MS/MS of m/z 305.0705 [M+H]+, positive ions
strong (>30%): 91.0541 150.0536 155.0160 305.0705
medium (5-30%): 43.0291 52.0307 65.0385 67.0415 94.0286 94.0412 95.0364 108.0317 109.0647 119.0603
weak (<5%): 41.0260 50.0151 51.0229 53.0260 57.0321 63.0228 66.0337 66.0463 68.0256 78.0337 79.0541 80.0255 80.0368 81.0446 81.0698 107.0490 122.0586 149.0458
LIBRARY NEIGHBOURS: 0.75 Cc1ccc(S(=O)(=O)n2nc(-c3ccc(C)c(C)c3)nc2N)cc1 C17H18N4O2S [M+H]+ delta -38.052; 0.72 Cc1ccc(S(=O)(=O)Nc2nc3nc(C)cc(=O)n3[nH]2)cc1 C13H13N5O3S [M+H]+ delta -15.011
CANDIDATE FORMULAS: C13H18ClO4P (+0.3 ppm), C13H12N4O3S (+0.7 ppm), C10H13FN4O4S (-3.1 ppm), C8H19Cl2N4O2P (+3.1 ppm), C8H12F4N4O2S (+5.0 ppm); 34 CHNOPSFCl formulas within 5 ppm
FORMULA: C13H12N4O3S
FRAGMENTS: 155.0160 C7H7O2S+; 150.0536 C6H6N4O+; 91.0541 C7H7+
SMILES: Cc1ccc(S(=O)(=O)n2nc(-c3ccco3)nc2N)cc1
INSTRUMENT: Orbitrap ID-X, MSn scans merged into one pseudo-MS2
COLLISION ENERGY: NCE 20/30/40/60 merged
